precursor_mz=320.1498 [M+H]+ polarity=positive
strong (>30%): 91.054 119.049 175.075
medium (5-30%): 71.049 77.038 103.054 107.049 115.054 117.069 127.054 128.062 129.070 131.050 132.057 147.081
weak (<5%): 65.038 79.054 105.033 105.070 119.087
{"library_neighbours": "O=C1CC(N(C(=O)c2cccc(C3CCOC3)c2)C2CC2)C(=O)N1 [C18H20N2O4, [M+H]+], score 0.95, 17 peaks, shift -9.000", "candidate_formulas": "C8H23FN5O5P (+1.4 ppm), C17H21NO5 (+1.7 ppm), C10H24ClF2N5S (+5.1 ppm), C12H21F4NO4 (+5.8 ppm), C17H22ClN3O (-8.2 ppm); 35 CHNOPSFCl formulas within 10 ppm", "formula": "C17H21NO5", "fragments": "175.075 C11H11O2+, 119.049 C8H7O+, 91.054 C7H7+", "diagnostic_ions": "91.054 = benzyl/tropylium", "smiles": "O=C(O)CC1COCCN1C(=O)c1cccc(C2CCOC2)c1", "name": "2-{4-[3-(oxolan-3-yl)benzoyl]morpholin-3-yl}acetic acid", "instrument": "Bruker timsTOF Pro 2", "collision_energy": "60 eV", "ccs": "172.4"}
